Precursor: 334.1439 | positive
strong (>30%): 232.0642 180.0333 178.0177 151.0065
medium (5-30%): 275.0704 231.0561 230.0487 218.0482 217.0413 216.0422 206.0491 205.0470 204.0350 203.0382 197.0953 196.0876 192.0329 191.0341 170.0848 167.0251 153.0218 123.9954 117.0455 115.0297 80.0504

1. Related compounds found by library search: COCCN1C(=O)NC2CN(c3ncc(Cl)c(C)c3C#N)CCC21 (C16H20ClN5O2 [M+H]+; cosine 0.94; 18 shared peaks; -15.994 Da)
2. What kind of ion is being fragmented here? [M+H]+
3. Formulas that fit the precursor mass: C16H20ClN5O (+3.0 ppm), C11H25FNO7P (+4.1 ppm), C13H23F4NO2S (-5.8 ppm); 55 CHNOPSFCl formulas within 10 ppm
4. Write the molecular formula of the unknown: C16H20ClN5O
5. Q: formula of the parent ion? C16H21ClN5O+
6. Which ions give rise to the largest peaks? 232.0642 C12H11ClN3+; 180.0333 C8H7ClN3+; 151.0065 C7H4ClN2+
7. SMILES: Cc1c(Cl)cnc(N2CCC3C(C2)NC(=O)N3C(C)C)c1C#N
8. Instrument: Bruker timsTOF Pro 2
9. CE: 60 eV
10. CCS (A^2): 172.7
